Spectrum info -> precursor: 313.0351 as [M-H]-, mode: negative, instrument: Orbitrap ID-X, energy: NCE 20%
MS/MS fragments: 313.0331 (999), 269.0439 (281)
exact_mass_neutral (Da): 314.0427. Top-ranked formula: C16H10O7. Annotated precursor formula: C16H9O7-. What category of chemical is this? Anthracenecarboxylic acids and derivatives. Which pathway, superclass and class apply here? Polyketides / Polycyclic aromatic polyketides. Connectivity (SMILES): Cc1cc2c(c(O)c1C(=O)O)C(=O)c1c(O)cc(O)cc1C2=O. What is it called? Endocrocin. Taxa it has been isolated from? Cortinarius sanguineus, Cortinarius cinnabarinus and 2 more.
